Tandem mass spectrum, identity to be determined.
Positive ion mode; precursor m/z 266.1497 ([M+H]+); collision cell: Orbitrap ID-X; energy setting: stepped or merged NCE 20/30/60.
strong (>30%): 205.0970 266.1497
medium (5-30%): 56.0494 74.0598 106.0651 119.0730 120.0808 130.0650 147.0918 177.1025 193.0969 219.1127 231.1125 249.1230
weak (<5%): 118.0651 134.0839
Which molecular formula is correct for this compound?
C13H19N3O3
Tentative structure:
NCC(O)CNc1ccc(N2CCOCC2=O)cc1
